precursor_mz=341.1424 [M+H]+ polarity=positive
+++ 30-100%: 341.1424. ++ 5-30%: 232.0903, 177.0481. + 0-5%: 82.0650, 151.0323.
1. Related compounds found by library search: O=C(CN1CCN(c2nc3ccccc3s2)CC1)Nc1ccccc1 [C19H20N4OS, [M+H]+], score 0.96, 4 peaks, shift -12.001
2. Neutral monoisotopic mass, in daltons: 340.1358
3. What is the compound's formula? C18H20N4OS
4. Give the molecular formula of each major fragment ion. 232.0903 C12H14N3S+, 177.0481 C9H9N2S+, 82.0650 C5H8N+
5. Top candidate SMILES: c1ccc2sc(N3CCN(Cc4cc(C5CC5)on4)CC3)nc2c1
6. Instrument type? Orbitrap ID-X
7. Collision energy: NCE 20%
